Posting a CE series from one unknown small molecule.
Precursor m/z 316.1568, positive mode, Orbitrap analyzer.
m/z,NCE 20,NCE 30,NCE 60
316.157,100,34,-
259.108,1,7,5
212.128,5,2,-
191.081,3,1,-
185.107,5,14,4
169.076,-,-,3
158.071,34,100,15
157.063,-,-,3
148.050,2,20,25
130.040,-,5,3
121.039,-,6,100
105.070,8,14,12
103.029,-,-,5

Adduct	[M+H]+
Fragments	185.107 C12H13N2+; 158.071 C9H8N3+
Formula	C19H17N5
Smiles	n1ccc(C#N)cc1N1CC(n2c(C3CC3)nc3ccccc32)C1
